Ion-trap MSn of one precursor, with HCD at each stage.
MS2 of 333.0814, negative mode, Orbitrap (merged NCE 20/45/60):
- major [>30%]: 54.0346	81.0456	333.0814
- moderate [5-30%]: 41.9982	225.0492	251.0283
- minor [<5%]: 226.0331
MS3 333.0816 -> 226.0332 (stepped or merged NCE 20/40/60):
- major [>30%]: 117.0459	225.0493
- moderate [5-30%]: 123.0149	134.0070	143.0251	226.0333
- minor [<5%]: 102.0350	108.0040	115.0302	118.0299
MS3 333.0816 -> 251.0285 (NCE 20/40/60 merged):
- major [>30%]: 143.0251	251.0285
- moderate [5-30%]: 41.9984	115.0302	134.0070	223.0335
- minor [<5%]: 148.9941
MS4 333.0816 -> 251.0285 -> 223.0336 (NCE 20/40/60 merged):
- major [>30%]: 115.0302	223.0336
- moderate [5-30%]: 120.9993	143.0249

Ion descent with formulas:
C18H13N4OS- -(C4H6N2)-> C14H7N2OS- -(CO)-> C13H7N2S-
Q: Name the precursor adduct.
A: [M-H]-
Q: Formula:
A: C18H14N4OS
Q: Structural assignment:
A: Cn1nccc1C(=O)Nc1ccc(-c2nc3ccccc3s2)cc1
